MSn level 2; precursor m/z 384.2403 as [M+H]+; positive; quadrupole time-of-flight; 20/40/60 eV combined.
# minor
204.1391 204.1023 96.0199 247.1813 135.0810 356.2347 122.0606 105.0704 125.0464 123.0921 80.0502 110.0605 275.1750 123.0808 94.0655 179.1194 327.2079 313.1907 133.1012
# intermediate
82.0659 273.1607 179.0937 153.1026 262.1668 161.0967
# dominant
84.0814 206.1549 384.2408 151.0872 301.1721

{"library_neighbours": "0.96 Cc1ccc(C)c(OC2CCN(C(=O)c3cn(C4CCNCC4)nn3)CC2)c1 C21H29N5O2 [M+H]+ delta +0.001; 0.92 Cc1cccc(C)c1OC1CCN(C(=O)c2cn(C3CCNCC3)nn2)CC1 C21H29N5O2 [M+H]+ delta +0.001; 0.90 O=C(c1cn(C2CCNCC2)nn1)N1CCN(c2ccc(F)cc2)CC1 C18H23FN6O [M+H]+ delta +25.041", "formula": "C21H29N5O2", "rdbe": "10", "name": "4-(3,4-dimethylphenoxy)-1-[1-(piperidin-4-yl)-1H-1,2,3-triazole-4-carbonyl]piperidine", "smiles": "Cc1ccc(OC2CCN(C(=O)c3cn(C4CCNCC4)nn3)CC2)cc1C"}
